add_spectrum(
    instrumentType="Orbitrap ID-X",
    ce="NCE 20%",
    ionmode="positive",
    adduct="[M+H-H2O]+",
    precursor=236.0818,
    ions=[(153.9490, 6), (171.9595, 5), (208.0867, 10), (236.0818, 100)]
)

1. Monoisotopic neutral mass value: 253.0851
2. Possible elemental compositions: C14H11N3O2 (-0.2 ppm), C11H15ClF3N (+2.3 ppm), C7H11N9S (-2.9 ppm), C8H17Cl2N5 (-4.0 ppm), C9H11F4N3O (+5.0 ppm); 9 CHNOPSFCl formulas within 5 ppm
3. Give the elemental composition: C14H11N3O2
4. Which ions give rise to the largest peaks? 208.0867 C13H10N3+
5. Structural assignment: Cn1nc(C(=O)O)c2c(-c3ccccc3)ccnc21
